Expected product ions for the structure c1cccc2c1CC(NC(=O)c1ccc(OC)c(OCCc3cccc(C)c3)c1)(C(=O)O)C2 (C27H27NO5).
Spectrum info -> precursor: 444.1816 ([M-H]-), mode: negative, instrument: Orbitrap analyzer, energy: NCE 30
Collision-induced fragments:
- dominant [>30%]: 444.180 [C27H26NO5-] 400.190 [C26H26NO3-] 284.128 [C17H18NO3-] 282.113 [C17H16NO3-] 267.089 [C16H13NO3-] 166.051 [C8H8NO3-] 159.045 [C10H7O2-] 115.055 [C9H7-]
- intermediate [5-30%]: 280.097 [C17H14NO3-] 151.027 130.066 [C9H8N-] 41.998 [CNO-]
